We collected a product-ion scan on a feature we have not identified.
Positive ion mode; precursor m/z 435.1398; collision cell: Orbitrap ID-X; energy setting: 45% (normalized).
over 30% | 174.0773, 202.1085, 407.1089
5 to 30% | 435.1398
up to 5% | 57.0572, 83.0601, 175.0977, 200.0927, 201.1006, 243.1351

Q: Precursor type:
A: [M+H]+
Q: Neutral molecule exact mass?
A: 434.1337
Q: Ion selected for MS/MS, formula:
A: C19H21F2N6O2S+
Q: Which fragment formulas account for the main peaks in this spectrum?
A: 407.1089 C17H17F2N6O2S+, 202.1085 C10H12N5+, 174.0773 C8H8N5+
Q: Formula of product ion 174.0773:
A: C8H8N5+
Q: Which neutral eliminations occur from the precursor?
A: C2H4 (ethylene) to 407.1089
Q: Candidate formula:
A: C19H20F2N6O2S
Q: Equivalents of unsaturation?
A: 12
Q: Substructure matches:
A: aniline nitrogen, sulfonamide, benzene ring, aryl fluoride
Q: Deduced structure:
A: CN(C1CN(c2ccc3nnc(C4CCC4)n3n2)C1)S(=O)(=O)c1cc(F)cc(F)c1
